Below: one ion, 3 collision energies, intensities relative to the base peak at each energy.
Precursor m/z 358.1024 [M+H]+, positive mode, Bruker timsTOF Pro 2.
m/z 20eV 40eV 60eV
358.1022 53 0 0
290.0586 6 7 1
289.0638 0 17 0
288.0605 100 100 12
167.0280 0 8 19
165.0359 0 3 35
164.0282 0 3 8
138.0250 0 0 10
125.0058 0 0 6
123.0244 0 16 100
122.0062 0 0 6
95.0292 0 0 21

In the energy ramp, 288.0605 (C14H11FN3OS+) starts as the base peak and 123.0244 (C7H4FO+) ends as it.
Question: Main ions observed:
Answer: 288.0605 C14H11FN3OS+; 123.0244 C7H4FO+; 95.0292 C6H4F+
Question: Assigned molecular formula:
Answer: C18H16FN3O2S
Question: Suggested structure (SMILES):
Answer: CCCC(=O)Nc1nc2ccc(NC(=O)c3ccccc3F)cc2s1
